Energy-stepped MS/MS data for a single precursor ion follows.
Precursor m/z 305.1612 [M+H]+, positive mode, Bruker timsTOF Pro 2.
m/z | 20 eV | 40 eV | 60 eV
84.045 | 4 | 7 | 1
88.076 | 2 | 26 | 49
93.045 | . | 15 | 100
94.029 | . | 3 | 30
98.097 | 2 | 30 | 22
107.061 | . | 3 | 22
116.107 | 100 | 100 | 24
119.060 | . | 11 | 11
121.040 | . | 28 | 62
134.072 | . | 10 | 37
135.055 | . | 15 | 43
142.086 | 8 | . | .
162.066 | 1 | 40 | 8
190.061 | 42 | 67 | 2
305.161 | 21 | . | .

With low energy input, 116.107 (C6H14NO+) is the prominent product ion; with high energy input, 93.045 (C5H5N2+) is.
{"formula": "C15H20N4O3", "smiles": "CC1COCCCN1C(=O)Nc1cn(C)nc1-c1ccco1"}
